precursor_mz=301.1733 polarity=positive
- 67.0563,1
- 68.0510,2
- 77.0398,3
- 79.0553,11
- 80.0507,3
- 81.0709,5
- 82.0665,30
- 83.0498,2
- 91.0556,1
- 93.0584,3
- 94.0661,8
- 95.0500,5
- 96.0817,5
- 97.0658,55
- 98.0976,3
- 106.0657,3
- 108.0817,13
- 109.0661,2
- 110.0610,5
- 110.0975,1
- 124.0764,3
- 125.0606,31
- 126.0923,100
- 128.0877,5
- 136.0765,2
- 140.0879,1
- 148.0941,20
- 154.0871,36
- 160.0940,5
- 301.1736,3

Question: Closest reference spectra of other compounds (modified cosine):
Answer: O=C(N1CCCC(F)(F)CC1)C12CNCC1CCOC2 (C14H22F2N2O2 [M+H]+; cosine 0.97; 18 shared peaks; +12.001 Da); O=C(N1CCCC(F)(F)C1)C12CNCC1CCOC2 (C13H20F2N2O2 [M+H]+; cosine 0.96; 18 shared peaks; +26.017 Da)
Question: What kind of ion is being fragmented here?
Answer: [M+H]+
Question: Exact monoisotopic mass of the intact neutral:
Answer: 300.1649
Question: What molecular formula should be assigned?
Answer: C15H22F2N2O2
Question: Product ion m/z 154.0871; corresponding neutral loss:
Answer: C7H11F2N
Question: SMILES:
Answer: O=C(N1CCC2(CC1)CC2(F)F)C12CNCC1CCOC2
Question: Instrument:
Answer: Bruker timsTOF Pro 2
Question: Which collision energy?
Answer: 40 eV
